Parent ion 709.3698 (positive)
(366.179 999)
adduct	[2M+Na]+
formula	C19H25N3O3
fragments	366.179 C19H25N3NaO3+
instrument	Bruker timsTOF Pro 2
collision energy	20/40/60 eV combined
ccs	272.4
